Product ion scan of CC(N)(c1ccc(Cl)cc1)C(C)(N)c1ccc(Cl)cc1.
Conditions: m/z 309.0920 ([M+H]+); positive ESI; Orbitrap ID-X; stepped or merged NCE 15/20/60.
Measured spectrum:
113.0149, 3%
125.0149, 12%
128.0617, 2%
130.0648, 6%
140.0259, 4%
144.0804, 4%
145.0883, 14%
153.0462, 7%
205.1011, 3%
225.0466, 6%
242.0731, 3%
276.0344, 5%
277.0423, 8%
292.0656, 100%
309.0922, 2%
